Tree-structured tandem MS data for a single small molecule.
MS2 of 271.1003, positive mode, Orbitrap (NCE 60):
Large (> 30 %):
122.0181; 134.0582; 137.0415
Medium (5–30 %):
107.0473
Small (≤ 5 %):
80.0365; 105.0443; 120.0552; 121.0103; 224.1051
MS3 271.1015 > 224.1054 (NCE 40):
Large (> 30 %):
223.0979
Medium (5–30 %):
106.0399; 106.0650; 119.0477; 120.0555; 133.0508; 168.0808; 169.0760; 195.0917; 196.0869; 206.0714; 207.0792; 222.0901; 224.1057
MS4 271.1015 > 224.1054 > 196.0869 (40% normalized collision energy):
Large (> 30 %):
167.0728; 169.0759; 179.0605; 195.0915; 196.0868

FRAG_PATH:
C14H15N4S+ -(CH3S)-> C13H12N4+ -(CH2N)-> C12H10N3+
adduct: [M+H]+
formula: C14H14N4S
smiles: CSc1ccc(CNc2cnc3[nH]ncc3c2)cc1
